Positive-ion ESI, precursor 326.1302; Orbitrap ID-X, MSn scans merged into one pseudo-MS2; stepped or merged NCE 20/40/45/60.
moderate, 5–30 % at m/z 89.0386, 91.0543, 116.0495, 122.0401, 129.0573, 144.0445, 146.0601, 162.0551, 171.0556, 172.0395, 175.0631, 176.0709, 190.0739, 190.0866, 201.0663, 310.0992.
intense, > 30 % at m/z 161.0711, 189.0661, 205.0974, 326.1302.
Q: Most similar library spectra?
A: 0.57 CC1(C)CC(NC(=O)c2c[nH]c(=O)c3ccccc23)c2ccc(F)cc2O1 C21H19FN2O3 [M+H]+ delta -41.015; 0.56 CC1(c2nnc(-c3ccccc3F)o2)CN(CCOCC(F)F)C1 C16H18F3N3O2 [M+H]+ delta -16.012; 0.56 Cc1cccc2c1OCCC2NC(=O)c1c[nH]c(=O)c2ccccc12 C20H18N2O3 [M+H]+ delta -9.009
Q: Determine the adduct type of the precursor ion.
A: [M+H]+
Q: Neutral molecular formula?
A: C18H16FN3O2
Q: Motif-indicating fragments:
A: 91.0543 = benzyl/tropylium
Q: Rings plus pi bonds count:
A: 12
Q: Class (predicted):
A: Benzenoids > Phenol ethers > Anisoles
Q: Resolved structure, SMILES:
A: COc1cc2c(cc1OC)-c1[nH]nc(Nc3cccc(F)c3)c1C2
